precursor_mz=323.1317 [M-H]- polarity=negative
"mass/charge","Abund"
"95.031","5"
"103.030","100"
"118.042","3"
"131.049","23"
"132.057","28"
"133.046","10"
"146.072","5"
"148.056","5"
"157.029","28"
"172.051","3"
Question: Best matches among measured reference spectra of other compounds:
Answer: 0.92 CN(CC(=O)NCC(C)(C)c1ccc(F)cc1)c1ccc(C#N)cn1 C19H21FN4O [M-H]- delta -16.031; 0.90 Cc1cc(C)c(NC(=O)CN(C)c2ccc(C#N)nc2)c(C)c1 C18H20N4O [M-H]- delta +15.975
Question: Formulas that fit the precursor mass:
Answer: C18H17FN4O (+1.0 ppm), C14H25FO5S (-5.2 ppm), C19H26Cl2 (-6.7 ppm), C13H23F2N2O3P (-7.6 ppm); 46 CHNOPSFCl formulas within 10 ppm
Question: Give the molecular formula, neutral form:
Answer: C18H17FN4O
Question: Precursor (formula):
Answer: C18H16FN4O-
Question: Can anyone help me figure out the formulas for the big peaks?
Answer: 157.029 C8H3N3O-; 132.057 C7H6N3-; 103.030 C6H3N2-
Question: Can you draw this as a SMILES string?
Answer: CN(CC(=O)NC1CCc2cc(F)ccc21)c1ccc(C#N)cn1
Question: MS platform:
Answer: Bruker timsTOF Pro 2
Question: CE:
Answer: 40 eV
Question: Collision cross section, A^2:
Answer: 178.0
